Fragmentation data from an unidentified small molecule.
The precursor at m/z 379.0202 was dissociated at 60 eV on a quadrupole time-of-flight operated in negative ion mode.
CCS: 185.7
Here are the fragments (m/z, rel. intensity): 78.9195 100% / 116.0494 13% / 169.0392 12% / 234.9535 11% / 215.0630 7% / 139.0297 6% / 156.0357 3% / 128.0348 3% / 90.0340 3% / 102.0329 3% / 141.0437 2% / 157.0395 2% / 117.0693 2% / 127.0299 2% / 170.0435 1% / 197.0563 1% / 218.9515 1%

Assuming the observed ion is [M-H]-, M is 379.0202 + 1.0073 = 380.0275 Da.
The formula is C18H13BrN4O (+0.5 ppm, RDBE 14).
Explained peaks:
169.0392 C10H5N2O-, loss of C8H7BrN2
139.0297 C9H3N2-, loss of C9H9BrN2O
116.0494 C8H6N-, loss of C10H6BrN3O
78.9195 Br-, loss of C18H12N4O; bromide
Give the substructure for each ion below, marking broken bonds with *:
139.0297 *c1cnn(-c2ccccc2*)c1
116.0494 *c1ccc(C#N)cc1C
The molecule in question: N-[1-(2-bromophenyl)-1H-pyrazol-4-yl]-4-cyano-2-methylbenzamide (C18H13BrN4O), SMILES Cc1cc(C#N)ccc1C(=O)Nc1cnn(-c2ccccc2Br)c1.
